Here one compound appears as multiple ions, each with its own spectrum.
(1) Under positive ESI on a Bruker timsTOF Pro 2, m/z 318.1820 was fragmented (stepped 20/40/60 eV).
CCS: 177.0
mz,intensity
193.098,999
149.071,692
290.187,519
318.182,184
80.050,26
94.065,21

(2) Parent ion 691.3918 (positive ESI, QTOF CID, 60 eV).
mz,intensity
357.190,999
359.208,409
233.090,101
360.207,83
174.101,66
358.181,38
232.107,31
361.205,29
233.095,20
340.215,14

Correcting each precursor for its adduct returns 334.2013 from 318.1820 as [M+H-NH3]+, 334.2013 from 691.3918 as [2M+Na]+.
formula	C17H26N4O3
fragments	from the [M+H-NH3]+ precursor, 290.187 C16H24N3O2+, 193.098 C10H13N2O2+, 149.071 C8H9N2O+
smiles	N(C)(C(=O)c1nn(C)c2c1CC(C)OC2C)C1(C(N)=O)CCCC1
